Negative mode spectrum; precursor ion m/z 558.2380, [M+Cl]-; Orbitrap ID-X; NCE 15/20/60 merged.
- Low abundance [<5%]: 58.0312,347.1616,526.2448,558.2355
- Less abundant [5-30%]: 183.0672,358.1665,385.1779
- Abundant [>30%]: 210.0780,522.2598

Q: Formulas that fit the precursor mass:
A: C30H33N7O2 (-1.9 ppm), C25H44F2NO4PS (-2.1 ppm), C23H43F5NO2PS (+2.6 ppm), C15H42N9O7PS (+3.9 ppm), C16H39F2N9O6S (-5.0 ppm); 110 CHNOPSFCl formulas within 5 ppm
Q: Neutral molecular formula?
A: C30H33N7O2
Q: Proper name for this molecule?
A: Discontinued See A191400
Q: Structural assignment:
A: C=CC(=O)N1CCCC(n2nc(-c3cccc(C(=O)Nc4ccc(C(C)C)c(C)c4)c3)c3c(N)ncnc32)C1
